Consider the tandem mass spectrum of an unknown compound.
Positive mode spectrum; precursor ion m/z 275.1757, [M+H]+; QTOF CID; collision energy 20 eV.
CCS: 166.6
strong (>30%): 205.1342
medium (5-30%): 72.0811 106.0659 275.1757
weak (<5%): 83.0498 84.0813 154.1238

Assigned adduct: [M+H]+. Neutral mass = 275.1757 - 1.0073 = 274.1684 Da.
10 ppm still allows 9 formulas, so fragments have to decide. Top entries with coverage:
C16H22N2O2 +1.1 ppm, 100%
C9H22N8S -1.4 ppm, 33%
C9H19FN8O +6.7 ppm, 100%
Candidate C16H22N2O2 preferred (+1.1 ppm, RDBE 7); candidates such as C9H19FN8O achieve the same coverage only with more heteroatom kinds.
How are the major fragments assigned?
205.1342 C12H17N2O+, loss of C4H6O
106.0659 C7H8N+, loss of C9H15NO2
84.0813 C5H10N+, loss of C11H13NO2
83.0498 C5H7O+, loss of C11H16N2O
72.0811 C4H10N+, loss of C12H13NO2
Candidate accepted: O=C(CN(CC1CCOC1)C1CC1)Nc1ccccc1, C16H22N2O2.
Stereochemical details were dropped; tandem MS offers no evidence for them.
